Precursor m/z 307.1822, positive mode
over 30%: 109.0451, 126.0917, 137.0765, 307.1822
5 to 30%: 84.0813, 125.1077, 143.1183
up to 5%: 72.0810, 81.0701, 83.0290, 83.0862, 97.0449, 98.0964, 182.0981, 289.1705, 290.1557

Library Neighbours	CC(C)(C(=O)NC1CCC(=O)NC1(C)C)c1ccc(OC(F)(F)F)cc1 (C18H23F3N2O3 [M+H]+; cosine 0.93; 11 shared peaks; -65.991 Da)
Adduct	[M+H]+
Formula	C17H23FN2O2
Groups	amide, lactam, benzene ring, aryl fluoride
Smiles	CC(C)(C(=O)NC1CCC(=O)NC1(C)C)c1cccc(F)c1
Instrument	Bruker timsTOF Pro 2
Collision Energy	stepped 20/40/60 eV
Ccs	173.0
